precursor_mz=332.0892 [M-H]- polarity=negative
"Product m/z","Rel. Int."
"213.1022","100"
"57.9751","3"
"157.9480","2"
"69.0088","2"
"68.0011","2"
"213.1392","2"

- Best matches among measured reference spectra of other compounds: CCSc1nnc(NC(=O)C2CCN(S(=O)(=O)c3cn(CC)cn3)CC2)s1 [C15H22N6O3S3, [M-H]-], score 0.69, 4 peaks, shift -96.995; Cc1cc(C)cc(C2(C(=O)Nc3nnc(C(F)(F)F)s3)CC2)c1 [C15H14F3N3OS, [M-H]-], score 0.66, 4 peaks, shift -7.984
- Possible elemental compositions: C16H19N3OS2 (-1.4 ppm), C9H16FN9S2 (+3.2 ppm), C12H22ClF2NO3S (-3.7 ppm), C9H16F4N5O2P (-3.9 ppm), C14H20ClNO6 (-4.3 ppm); 35 CHNOPSFCl formulas within 5 ppm
- Anyone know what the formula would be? C16H19N3OS2
- Ion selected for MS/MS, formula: C16H18N3OS2-
- Groups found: amide, thioether, benzene ring
- Suggested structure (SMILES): CCSc1nnc(NC(=O)C2(c3ccccc3)CCCC2)s1
- Instrument: Orbitrap ID-X
- Collision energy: NCE 45
